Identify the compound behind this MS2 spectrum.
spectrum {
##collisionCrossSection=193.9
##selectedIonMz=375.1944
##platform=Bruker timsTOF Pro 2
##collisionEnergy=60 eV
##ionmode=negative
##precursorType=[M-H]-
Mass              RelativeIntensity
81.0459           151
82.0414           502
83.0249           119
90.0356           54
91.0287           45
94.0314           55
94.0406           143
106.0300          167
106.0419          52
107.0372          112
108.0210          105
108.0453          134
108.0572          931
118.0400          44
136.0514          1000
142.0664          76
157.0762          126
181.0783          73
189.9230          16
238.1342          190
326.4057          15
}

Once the [M-H]- adduct is accounted for, M = 375.1944 + 1.0073 = 376.2017 Da.
60 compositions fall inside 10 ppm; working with C21H24N6O (+1.4 ppm; RDBE 13).
Key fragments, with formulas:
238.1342 C15H16N3-, loss of C6H7N3O
136.0514 C6H6N3O-, loss of C15H17N3
108.0572 C5H6N3-, loss of C16H17N3O
82.0414 C3H4N3-, loss of C18H19N3O
81.0459 C4H5N2-, loss of C17H18N4O
Rough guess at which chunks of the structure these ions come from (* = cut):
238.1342 *N1CCC(c2nccc(-c3ccccc3)n2)CC1
136.0514 *C(=O)CCCc1c[nH]nn1
108.0572 *CCCc1c[nH]nn1
82.0414 *Cc1c[nH]nn1
Final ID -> O=C(CCCc1c[nH]nn1)N1CCC(c2nccc(-c3ccccc3)n2)CC1 | C21H24N6O
